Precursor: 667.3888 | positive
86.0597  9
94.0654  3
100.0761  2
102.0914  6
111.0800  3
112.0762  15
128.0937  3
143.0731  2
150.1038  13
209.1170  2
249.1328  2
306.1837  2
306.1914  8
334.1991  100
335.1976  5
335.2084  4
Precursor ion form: [2M+H]+
Give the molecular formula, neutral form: C15H23N7O2
Which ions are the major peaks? 334.1991 C15H24N7O2+, 150.1038 C8H12N3+, 86.0597 C4H8NO+
Suggested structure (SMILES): CN(CCO)Cc1cn(C2CCCN(c3cnn(C)c3)C2=O)nn1
Instrument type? Bruker timsTOF Pro 2
CE: 40 eV
Collision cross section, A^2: 243.4
